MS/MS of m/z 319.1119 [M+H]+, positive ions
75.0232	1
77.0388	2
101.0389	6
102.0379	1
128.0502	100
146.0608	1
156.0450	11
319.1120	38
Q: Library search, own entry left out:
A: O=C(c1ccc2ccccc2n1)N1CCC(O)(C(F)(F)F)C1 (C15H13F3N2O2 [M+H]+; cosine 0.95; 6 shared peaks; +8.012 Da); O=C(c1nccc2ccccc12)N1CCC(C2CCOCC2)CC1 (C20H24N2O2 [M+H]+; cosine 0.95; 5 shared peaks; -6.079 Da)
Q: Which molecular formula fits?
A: C16H18N2O3S
Q: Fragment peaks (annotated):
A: 156.0450 C10H6NO+, 128.0502 C9H6N+
Q: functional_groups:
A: amide; sulfone; benzene ring; pyridine
Q: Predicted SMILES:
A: c1(C(=O)N2CCS(=O)(=O)C(C)C2C)ccc2ccccc2n1
Q: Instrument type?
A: Bruker timsTOF Pro 2
Q: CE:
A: stepped 20/40/60 eV
Q: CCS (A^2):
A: 167.6
